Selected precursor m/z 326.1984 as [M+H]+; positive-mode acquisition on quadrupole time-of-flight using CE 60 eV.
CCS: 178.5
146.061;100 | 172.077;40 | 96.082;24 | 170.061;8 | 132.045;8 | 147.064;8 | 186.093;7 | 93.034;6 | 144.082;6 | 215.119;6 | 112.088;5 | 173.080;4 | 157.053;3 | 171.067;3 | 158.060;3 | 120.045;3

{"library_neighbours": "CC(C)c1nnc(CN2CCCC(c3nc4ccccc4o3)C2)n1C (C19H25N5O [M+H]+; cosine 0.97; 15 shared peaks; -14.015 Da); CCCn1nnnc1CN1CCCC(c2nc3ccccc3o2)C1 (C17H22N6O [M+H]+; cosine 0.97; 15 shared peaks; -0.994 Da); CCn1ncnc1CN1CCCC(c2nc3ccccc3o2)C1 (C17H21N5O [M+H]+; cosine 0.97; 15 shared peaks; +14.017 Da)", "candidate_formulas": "C18H23N5O (+2.7 ppm), C18H31NS2 (+4.1 ppm), C14H29ClFN3O2 (-6.5 ppm), C15H33ClNO2P (-8.1 ppm); 21 CHNOPSFCl formulas within 10 ppm", "formula": "C18H23N5O", "precursor_ion": "C18H24N5O+", "smiles": "CCc1nnc(CN2CCCC(c3nc4ccccc4o3)C2)n1C"}
